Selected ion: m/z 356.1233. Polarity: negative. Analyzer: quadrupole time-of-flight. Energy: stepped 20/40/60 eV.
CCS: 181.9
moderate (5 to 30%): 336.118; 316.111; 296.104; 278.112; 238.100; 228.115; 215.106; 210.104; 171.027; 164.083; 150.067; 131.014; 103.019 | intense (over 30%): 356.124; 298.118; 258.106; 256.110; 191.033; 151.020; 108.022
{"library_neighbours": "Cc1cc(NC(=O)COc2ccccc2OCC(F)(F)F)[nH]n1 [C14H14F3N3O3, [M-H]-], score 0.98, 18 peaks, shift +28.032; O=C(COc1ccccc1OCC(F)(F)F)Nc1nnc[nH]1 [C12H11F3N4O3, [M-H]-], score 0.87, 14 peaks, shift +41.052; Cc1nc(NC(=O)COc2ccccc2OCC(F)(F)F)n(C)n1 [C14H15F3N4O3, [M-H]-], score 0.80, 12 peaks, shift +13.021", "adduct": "[M-H]-", "formula": "C16H18F3N3O3", "precursor_ion": "C16H17F3N3O3-", "fragments": "336.118 C16H16F2N3O3-; 298.118 C14H15F3N3O-; 296.104 C16H14N3O3-; 210.104 C13H12N3-; 191.033 C8H6F3O2-; 164.083 C8H10N3O-; 151.020 C8H4FO2-; 103.019 C7H3O-", "smiles": "CC(C)c1cc(NC(=O)COc2ccccc2OCC(F)(F)F)[nH]n1"}
